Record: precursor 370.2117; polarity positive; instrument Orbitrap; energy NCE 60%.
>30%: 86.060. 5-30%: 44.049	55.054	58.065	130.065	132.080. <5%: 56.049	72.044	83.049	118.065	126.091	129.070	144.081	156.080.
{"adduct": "[M+H]+", "formula": "C21H27N3O3", "smiles": "CC(NC(=O)C1CCC1)C(=O)N1CCOCC1Cc1c[nH]c2ccccc12"}
